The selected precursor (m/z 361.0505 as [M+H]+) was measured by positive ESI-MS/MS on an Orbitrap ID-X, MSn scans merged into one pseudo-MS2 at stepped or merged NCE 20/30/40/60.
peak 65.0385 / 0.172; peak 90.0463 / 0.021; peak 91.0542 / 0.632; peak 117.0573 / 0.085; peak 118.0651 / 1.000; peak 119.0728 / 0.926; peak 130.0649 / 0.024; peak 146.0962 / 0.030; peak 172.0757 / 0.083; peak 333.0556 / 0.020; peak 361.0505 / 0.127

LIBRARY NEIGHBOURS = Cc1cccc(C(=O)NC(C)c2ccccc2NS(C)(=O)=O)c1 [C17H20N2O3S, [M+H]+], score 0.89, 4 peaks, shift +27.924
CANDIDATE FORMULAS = C18H14Cl2N2O2 (0.0 ppm), C14H17O7PS (-0.1 ppm), C12H11F3N6S2 (-1.8 ppm), C16H10ClFN4O3 (+1.9 ppm), C10H12ClF3N4O5 (-4.5 ppm); 77 CHNOPSFCl formulas within 5 ppm
FORMULA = C18H14Cl2N2O2
FRAGMENTS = 172.0757 C11H10NO+, 146.0962 C10H12N+, 119.0728 C8H9N+, 118.0651 C8H8N+, 117.0573 C8H7N+, 91.0542 C7H7+
DIAGNOSTIC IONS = 91.0542 = benzyl/tropylium
SMILES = O=C1CC(N2CCc3ccccc32)C(=O)N1c1cc(Cl)cc(Cl)c1
